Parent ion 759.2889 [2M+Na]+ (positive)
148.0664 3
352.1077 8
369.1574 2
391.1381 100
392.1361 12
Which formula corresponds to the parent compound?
C19H20N4O4
Instrument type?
Bruker timsTOF Pro 2
CE:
40 eV
CCS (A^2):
251.9
